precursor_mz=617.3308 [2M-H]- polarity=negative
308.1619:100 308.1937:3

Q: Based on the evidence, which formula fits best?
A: C15H23N3O4
Q: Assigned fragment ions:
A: 308.1619 C15H22N3O4-
Q: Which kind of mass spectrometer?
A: Bruker timsTOF Pro 2
Q: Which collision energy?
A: 20 eV
Q: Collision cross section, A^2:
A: 254.1
